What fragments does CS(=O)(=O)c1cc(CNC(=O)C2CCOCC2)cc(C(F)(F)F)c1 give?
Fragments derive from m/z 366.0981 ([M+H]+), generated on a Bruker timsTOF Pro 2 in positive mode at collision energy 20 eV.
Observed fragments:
67.055 7 C5H7+
85.065 100 C5H9O+
113.060 68 C6H9O2+
237.020 4 C9H8F3O2S+
254.046 26 C9H11F3NO2S+
366.099 96 C15H19F3NO4S+
